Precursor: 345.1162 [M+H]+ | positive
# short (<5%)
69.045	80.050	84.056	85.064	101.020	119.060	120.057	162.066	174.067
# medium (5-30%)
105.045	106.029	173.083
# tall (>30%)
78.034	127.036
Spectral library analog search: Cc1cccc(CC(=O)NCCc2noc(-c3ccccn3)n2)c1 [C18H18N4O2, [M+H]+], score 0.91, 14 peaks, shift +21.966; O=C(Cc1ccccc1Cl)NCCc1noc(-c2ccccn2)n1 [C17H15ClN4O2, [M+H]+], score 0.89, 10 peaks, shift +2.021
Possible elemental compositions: C17H14F2N4O2 (+1.3 ppm), C10H21ClN4O7 (-2.8 ppm), C9H19ClF2N8S (-6.0 ppm), C12H20F3N2O4P (-6.8 ppm), C9H22Cl2N8S (+7.0 ppm); 87 CHNOPSFCl formulas within 10 ppm
Formula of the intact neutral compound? C17H14F2N4O2
Which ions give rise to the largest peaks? 173.083 C9H9N4+, 127.036 C7H5F2+, 78.034 C5H4N+
What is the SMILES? O=C(Cc1cc(F)ccc1F)NCCc1noc(-c2ccccn2)n1
Instrument: Bruker timsTOF Pro 2
CE: 60 eV
Collision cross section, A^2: 166.2
